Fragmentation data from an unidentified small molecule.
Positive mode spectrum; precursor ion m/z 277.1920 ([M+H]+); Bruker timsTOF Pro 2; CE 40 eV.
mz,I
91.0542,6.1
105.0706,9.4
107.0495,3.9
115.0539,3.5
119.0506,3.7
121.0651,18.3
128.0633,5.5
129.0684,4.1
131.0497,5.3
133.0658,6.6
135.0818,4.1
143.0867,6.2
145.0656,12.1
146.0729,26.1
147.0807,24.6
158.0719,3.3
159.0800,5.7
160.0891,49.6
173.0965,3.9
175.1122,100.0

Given [M+H]+, one obtains M = 277.1920 - 1.0073 = 276.1847 Da.
Of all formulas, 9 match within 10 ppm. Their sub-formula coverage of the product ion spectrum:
C16H24N2O2 +3.4 ppm, 99%
C11H25ClN6 +6.5 ppm, 86%
C9H21FN8O +9.0 ppm, 77%
The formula C16H24N2O2 best accounts for the observed fragments, at +3.4 ppm and RDBE 6.
Identify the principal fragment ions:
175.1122 C12H15O+, loss of C4H10N2O
160.0891 C11H12O+, loss of C5H13N2O
147.0807 C10H11O+, loss of C6H14N2O
146.0729 C10H10O+, loss of C6H15N2O
121.0651 C8H9O+, loss of C8H16N2O
Answer: C16H24N2O2, c1cc(OC)cc2c1C(CNC(=O)CN(C)C)CCC2
